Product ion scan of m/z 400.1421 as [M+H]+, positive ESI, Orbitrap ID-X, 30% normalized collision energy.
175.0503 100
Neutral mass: 399.1350
MolecularFormula: C21H22ClN3O3
Determine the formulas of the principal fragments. 175.0503 C9H7N2O2+
Proposed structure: Cn1c(=O)[nH]c2ccc(C(=O)NCC3(c4ccccc4Cl)CCOCC3)cc21
Compound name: N-{[4-(2-chlorophenyl)oxan-4-yl]methyl}-3-methyl-2-oxo-2,3-dihydro-1H-1,3-benzodiazole-5-carboxamide
